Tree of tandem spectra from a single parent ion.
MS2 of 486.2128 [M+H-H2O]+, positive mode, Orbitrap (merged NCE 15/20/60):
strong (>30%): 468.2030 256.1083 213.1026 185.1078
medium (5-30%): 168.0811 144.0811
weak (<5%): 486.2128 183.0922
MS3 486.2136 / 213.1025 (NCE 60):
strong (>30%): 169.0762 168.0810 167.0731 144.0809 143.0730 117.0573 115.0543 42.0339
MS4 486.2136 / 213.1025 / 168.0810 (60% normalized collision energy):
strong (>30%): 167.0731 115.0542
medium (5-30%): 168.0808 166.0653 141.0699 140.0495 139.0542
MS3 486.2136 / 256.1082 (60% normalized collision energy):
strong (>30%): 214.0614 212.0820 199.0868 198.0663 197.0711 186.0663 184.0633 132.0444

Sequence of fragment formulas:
C27H28N5O4+, minus C14H15N3O3 gives C13H13N2O+, minus CH3NO gives C12H10N+
C27H28N5O4+, minus C13H14N2O2 gives C14H14N3O2+
formula	C27H29N5O5
class	Organoheterocyclic compounds > Diazanaphthalenes > Benzodiazines
np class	Alkaloids > Anthranilic acid alkaloids > Quinazoline alkaloids
name	Scequinadoline I
smiles	CC(C)C1(O)NC(=O)C(CC2(O)c3ccccc3N3C(=O)C(C)(C)NC32)n2c1nc1ccccc1c2=O
